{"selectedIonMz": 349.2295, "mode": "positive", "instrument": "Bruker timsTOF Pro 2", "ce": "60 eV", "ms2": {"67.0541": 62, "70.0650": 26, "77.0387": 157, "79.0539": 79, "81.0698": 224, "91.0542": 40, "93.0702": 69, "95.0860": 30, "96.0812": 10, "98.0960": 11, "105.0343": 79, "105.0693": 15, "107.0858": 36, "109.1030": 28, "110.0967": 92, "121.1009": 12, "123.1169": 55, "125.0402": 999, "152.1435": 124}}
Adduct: [M+H]+
Formula: C20H29FN2O2
Groups: amide, phenol, tertiary amine, benzene ring, piperidine, aryl fluoride
Smiles: CN(C)C1CCC2(CC1)CCN(C(=O)Cc1ccc(O)c(F)c1)CC2
